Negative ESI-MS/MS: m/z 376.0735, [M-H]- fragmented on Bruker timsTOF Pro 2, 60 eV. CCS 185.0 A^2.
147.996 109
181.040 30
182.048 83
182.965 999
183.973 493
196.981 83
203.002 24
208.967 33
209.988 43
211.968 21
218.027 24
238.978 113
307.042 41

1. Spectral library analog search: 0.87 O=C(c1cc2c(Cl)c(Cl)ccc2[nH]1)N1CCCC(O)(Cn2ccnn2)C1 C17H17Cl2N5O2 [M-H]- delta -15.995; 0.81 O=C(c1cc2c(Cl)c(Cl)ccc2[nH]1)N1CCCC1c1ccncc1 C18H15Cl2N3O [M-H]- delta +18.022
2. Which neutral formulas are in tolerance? C17H17Cl2N5O (-0.6 ppm), C11H19F3N3O4PS (+5.8 ppm), C13H20F4NO3PS (-7.9 ppm), C20H21Cl2NS (+9.5 ppm), C10H24N3O6PS2 (-9.6 ppm); 141 CHNOPSFCl formulas within 10 ppm
3. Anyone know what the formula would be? C17H17Cl2N5O
4. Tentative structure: O=C(c1cc2c(Cl)c(Cl)ccc2[nH]1)N1CCCC(Cn2ccnn2)C1
5. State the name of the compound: 4,5-dichloro-2-{3-[(1H-1,2,3-triazol-1-yl)methyl]piperidine-1-carbonyl}-1H-indole
